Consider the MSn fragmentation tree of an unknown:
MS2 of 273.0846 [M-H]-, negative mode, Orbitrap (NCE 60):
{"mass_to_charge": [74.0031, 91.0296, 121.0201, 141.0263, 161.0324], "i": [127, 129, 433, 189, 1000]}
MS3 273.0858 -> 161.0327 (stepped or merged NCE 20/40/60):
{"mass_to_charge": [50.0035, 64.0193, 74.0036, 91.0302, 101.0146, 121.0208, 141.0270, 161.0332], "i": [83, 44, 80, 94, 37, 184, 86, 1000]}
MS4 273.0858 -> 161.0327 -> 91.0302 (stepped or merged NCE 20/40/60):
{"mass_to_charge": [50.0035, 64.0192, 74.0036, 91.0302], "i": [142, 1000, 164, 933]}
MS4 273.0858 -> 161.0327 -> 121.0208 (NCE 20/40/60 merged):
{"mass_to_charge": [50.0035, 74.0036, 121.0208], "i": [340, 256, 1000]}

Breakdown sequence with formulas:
C12H12F3N2O2- -(C6H8O2)-> C6H4F3N2- -(CHF3)-> C5H3N2-
C12H12F3N2O2- -(C6H8O2)-> C6H4F3N2- -(F2H2)-> C6H2FN2-
formula: C12H13F3N2O2
smiles: CC1CN(c2ncccc2C(F)(F)F)CC1C(=O)O
